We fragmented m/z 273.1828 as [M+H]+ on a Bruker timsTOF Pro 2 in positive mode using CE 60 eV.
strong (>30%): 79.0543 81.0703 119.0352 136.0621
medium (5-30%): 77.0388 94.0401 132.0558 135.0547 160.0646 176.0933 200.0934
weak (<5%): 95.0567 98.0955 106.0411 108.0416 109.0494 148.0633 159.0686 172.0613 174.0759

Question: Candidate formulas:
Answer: C16H23F3 (+1.2 ppm), C11H21FN6O (-2.1 ppm), C14H20N6 (+2.1 ppm), C13H25ClN4 (-4.6 ppm), C8H22F2N6O2 (-6.3 ppm); 8 CHNOPSFCl formulas within 10 ppm
Question: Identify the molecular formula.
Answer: C14H20N6
Question: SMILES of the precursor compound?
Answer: c1(NC2CCC(CN)C2)ncnc2c1ncn2C1CC1
